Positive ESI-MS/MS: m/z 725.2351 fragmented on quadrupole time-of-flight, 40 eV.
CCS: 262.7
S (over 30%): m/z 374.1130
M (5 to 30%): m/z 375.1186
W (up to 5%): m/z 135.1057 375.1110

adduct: [2M+Na]+
formula: C18H22ClNO4
fragments: 374.1130 C18H22ClNNaO4+; 135.1057 C9H13N+
name: 1-[(8-chloro-2,3-dihydro-1,4-benzodioxin-6-yl)methyl]-octahydro-1H-indole-2-carboxylic acid
smiles: O=C(O)C1CC2CCCCC2N1Cc1cc(Cl)c2c(c1)OCCO2
